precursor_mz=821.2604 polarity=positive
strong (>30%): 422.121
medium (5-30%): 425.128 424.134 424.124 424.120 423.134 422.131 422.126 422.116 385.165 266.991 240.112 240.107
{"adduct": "[2M+Na]+", "formula": "C21H22ClN3O3", "smiles": "[nH]1c(CN(C(=O)Cc2cc(Cl)ccc2OC)C(C)C)nc2ccccc2c1=O", "instrument": "Bruker timsTOF Pro 2", "collision_energy": "60 eV", "ccs": "262.8"}
